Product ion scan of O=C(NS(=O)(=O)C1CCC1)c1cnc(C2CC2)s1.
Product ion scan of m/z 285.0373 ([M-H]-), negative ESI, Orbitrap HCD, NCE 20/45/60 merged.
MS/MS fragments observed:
Large: 56.980 [C2HS-] / 285.037 [C11H13N2O3S2-] | Medium: 41.998 [CNO-] / 124.022 [C6H6NS-] | Small: 63.962 [O2S-] / 117.001 [C4H5O2S-]
